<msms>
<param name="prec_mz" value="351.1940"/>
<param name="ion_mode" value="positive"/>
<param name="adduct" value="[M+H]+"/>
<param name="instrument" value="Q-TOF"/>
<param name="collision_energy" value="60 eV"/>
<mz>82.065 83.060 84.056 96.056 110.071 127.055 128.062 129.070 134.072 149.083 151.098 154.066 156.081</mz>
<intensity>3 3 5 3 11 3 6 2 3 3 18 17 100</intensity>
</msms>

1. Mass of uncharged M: 350.1855
2. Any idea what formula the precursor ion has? C19H23N6O+
3. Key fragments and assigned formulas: 156.081 C11H10N+; 154.066 C11H8N+; 151.098 C7H11N4+; 110.071 C5H8N3+; 84.056 C3H6N3+
4. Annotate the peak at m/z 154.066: C11H8N+
5. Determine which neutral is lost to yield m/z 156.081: C8H13N5O
6. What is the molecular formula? C19H22N6O
7. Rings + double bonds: 12
8. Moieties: amide; tertiary amine; benzene ring; pyridine
9. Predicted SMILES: Cc1nnc2n1CC(C(=O)NCCc1cccc3cccnc13)N(C)C2
10. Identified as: 3,7-dimethyl-N-[2-(quinolin-8-yl)ethyl]-5H,6H,7H,8H-[1,2,4]triazolo[4,3-a]pyrazine-6-carboxamide
